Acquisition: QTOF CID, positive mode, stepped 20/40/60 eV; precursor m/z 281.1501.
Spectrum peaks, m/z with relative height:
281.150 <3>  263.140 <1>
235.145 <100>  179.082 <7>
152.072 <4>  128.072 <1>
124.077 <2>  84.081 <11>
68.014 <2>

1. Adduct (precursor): [M+H]+
2. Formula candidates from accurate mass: C14H20N2O4 (+1.8 ppm), C11H21FN2O5 (-2.2 ppm), C15H21FN2S (+6.7 ppm); 18 CHNOPSFCl formulas within 10 ppm
3. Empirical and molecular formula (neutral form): C14H20N2O4
4. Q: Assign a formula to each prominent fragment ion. 235.145 C13H19N2O2+, 179.082 C9H11N2O2+, 84.081 C5H10N+
5. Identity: (2R)-1-[3-(butan-2-yl)-1,2-oxazole-5-carbonyl]piperidine-2-carboxylic acid
6. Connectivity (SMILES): CCC(C)c1cc(C(=O)N2CCCCC2C(=O)O)on1
